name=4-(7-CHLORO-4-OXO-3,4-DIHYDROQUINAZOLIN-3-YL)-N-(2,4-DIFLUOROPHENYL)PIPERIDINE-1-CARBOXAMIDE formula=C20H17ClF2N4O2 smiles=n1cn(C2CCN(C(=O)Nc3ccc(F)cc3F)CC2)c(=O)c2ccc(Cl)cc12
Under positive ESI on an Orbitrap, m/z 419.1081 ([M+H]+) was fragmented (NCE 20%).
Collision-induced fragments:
mass/charge = 84.080 135.044 181.016 239.099 290.069 308.079 419.107
rel_int = 3 2 6 12 100 3 5
ann = [C5H10N+] - - [C12H13F2N2O+] [C14H13ClN3O2+] - [C20H18ClF2N4O2+]
